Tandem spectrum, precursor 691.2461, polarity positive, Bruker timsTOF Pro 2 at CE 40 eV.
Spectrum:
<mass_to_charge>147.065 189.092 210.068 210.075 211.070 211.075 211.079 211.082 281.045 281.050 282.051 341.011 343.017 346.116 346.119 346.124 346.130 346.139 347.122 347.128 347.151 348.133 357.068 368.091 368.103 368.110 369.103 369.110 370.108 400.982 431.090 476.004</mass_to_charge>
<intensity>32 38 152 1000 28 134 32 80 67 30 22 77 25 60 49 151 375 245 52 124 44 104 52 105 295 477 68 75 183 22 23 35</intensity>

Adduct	[2M+H]+
Formula	C16H18F3NO4
Smiles	O=C(COCC(F)(F)F)N1CCCC1c1cccc2c1OCCO2
